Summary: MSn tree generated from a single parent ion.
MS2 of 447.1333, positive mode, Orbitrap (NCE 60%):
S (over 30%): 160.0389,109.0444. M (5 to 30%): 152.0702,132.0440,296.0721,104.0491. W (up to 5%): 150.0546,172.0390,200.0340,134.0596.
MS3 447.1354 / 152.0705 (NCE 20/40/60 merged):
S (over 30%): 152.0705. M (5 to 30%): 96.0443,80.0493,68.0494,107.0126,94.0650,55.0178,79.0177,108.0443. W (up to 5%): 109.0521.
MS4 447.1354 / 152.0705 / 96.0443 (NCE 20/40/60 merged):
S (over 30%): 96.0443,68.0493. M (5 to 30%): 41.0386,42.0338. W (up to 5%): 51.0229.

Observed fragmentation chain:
C25H20FN2O5+, minus C17H10FNO3 gives C8H10NO2+, minus C3H4O gives C5H6NO+
Adduct: [M+H]+
Formula: C25H19FN2O5
Smiles: O=C(Cc1ccc(F)cc1)Nc1c(C(=O)Nc2ccc3c(c2)OCCO3)oc2ccccc12
